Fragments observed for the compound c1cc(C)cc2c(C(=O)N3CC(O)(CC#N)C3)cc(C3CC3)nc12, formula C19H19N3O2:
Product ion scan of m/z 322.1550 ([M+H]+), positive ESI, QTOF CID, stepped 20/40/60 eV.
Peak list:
tall [> 30 %]:
183.105 [C13H13N+], 322.157 [C19H20N3O2+]
medium [5–30 %]:
167.074 [C12H9N+], 168.081 [C12H10N+], 182.097 [C13H12N+], 239.119 [C15H15N2O+]
Ion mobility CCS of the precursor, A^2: 178.8
